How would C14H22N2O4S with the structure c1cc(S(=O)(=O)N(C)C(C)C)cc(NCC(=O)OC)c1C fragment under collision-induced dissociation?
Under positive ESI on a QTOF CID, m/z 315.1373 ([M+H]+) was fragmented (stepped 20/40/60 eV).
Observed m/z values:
#Peak m/z	Height	ion
273.091	43	C11H17N2O4S+
242.049	10	C10H12NO4S+
215.067	7
213.070	100	C9H13N2O2S+
178.087	71	C10H12NO2+
149.108	15
146.061	4	C9H8NO+
136.076	7	C8H10NO+
120.081	30	C8H10N+
118.066	72	C8H8N+
117.058	21	C8H7N+
91.055	32	C7H7+
CCS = 165.7
